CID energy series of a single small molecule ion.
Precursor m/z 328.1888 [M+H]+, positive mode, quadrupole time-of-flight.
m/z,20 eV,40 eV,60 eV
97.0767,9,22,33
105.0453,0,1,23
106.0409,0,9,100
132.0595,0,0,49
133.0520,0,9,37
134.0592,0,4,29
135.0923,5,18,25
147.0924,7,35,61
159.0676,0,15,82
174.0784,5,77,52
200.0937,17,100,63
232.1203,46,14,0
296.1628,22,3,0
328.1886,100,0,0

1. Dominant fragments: 296.1628 C15H18N7+, 232.1203 C11H14N5O+, 200.0937 C10H10N5+, 174.0784 C8H8N5+, 159.0676 C8H7N4+, 147.0924 C9H11N2+, 135.0923 C8H11N2+, 134.0592 C8H8NO+
2. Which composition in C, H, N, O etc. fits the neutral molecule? C16H21N7O
3. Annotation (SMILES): COC1CC(c2nc(C)c(C)[nH]2)N(c2cc3nncn3c(C)n2)C1
